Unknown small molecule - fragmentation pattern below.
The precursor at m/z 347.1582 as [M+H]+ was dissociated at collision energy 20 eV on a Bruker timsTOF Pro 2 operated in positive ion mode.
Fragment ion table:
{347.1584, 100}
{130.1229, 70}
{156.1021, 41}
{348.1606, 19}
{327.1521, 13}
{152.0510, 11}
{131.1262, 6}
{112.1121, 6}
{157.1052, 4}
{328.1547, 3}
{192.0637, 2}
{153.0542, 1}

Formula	C16H21F3N2O3
Smiles	CC1(CO)CCN(C(=O)NCc2c(F)cccc2OC(F)F)CC1
